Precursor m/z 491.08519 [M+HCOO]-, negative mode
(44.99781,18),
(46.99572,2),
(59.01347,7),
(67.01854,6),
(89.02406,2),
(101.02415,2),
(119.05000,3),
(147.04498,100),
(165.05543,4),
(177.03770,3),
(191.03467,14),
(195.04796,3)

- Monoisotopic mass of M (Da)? 446.0883
- Which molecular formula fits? C18H22O11S
- Notable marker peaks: 59.01347 = acetate or sugar cross-ring ion
- What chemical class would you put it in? Organooxygen compounds / Carbohydrates and carbohydrate conjugates
- Which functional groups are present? lactone; alcohol; thioether; glycoside
- Name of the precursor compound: Paederoside
- Any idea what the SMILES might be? CSC(=O)OCC1=CC2OC(=O)C3=COC(OC4OC(CO)C(O)C(O)C4O)C1C32
- Which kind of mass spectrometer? Orbitrap ID-X
- CE: 30% (normalized)
